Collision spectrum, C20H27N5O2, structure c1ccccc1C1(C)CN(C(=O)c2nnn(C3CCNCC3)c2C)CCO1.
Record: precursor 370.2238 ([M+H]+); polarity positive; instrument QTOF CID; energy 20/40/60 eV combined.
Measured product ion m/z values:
5-30% at m/z 82.066 / 84.081 / 108.081 / 115.055 / 117.071 / 136.077 / 142.066 / 160.077 / 165.103 / 167.119 / 172.113 / 236.152 / 259.145 / 342.219.
30-100% at m/z 287.153 / 370.225.
